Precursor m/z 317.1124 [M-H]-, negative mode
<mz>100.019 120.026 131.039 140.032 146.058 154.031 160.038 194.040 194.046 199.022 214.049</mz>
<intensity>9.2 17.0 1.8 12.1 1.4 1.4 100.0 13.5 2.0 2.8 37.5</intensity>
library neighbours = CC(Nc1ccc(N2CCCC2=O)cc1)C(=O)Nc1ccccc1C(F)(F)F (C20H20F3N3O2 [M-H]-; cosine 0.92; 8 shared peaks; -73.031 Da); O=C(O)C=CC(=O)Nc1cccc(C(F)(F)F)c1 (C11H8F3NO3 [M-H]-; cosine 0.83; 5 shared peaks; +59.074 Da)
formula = C14H17F3N2O3
groups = amide, alcohol, tertiary amine, benzene ring, pyrrolidine, trifluoromethyl
smiles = CC(C(=O)Nc1ccccc1C(F)(F)F)N1CC(O)C(O)C1
name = 2-[(3R,4S)-3,4-dihydroxypyrrolidin-1-yl]-N-[2-(trifluoromethyl)phenyl]propanamide
instrument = Bruker timsTOF Pro 2
collision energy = 60 eV
ccs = 166.5
